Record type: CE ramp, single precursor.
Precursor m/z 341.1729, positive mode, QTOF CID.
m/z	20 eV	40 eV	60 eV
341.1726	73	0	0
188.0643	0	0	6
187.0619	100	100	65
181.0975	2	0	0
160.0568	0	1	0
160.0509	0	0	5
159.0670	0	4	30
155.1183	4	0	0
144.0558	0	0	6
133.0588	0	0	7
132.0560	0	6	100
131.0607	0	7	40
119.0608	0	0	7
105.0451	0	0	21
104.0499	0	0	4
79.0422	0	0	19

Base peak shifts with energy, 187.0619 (C9H7N4O+) first, then 132.0560 (C7H6N3+) at the top of the ramp.
Which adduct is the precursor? [M+H]+. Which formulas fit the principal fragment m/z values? 187.0619 C9H7N4O+; 159.0670 C8H7N4+; 132.0560 C7H6N3+; 105.0451 C6H5N2+; 79.0422 C5H5N+. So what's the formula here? C17H20N6O2. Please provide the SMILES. C1C2C(CCCN2C(=O)Nc2cnn(-c3ccncc3)c2)C(=O)N1C.
